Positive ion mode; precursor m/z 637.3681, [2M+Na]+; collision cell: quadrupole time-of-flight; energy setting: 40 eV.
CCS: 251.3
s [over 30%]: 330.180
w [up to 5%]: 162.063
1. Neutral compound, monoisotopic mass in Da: 307.1896
2. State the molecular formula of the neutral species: C16H25N3O3
3. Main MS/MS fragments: 330.180 C16H25N3NaO3+
4. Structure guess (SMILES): CCOC(=O)CC1(N(C)C(=O)c2cc(C)n[nH]2)CCCCC1
